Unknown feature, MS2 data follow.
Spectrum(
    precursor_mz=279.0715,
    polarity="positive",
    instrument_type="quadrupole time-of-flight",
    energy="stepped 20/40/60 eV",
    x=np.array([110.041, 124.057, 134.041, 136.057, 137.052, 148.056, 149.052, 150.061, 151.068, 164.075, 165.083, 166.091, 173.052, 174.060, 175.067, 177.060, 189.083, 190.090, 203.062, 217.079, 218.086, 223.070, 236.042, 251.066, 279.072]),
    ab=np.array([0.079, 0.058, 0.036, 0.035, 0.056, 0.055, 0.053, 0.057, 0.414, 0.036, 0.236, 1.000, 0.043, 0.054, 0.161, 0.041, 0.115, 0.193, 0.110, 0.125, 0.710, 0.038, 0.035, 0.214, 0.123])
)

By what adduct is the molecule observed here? [M+H]+. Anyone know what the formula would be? C12H11FN4OS. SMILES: CN1CCN(C(=O)c2csnn2)c2ccc(F)cc21.
